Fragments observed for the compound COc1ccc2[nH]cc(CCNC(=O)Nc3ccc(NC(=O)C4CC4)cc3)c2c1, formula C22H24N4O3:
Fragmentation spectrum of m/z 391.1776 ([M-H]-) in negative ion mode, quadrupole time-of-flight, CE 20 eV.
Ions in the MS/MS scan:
moderate (5-30%): 174.0797 [C10H10N2O-],175.0878 [C10H11N2O-],201.0676 [C11H9N2O2-],215.0824 [C12H11N2O2-]. major (>30%): 189.1037 [C11H13N2O-],391.1778 [C22H23N4O3-].
Collision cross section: 195.6
